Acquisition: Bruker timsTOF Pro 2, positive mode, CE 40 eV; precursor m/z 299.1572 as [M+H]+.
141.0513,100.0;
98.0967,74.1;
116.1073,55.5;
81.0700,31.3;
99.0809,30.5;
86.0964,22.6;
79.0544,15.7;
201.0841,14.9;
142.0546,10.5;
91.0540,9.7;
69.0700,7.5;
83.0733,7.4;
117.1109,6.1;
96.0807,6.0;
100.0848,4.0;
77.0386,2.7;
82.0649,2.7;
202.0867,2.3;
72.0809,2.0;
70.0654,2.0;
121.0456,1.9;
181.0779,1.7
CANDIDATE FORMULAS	C10H26N4O2S2 (+0.7 ppm), C10H18N8O3 (-0.9 ppm), C15H20F2N2O2 (+2.1 ppm), C13H25F2O3P (-3.4 ppm), C12H24F2N2O2S (-9.2 ppm); 25 CHNOPSFCl formulas within 10 ppm
FORMULA	C15H20F2N2O2
PRECURSOR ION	C15H21F2N2O2+
FRAGMENTS	201.0841 C9H11F2N2O+, 141.0513 C8H7F2+, 116.1073 C6H14NO+, 99.0809 C6H11O+, 98.0967 C6H12N+, 86.0964 C5H12N+, 81.0700 C6H9+, 79.0544 C6H7+
SMILES	CC1(C)OCCC1NC(=O)NCc1ccc(C(F)F)cc1
